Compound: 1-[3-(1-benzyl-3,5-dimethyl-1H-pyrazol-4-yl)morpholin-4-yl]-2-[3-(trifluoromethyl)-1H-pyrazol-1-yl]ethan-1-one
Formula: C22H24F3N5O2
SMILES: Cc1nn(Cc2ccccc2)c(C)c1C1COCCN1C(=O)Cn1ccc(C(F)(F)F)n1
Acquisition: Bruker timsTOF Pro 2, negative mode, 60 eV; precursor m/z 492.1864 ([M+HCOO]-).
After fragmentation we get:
175.0740 5
149.0361 5
149.0323 13
136.0643 49
129.0263 100
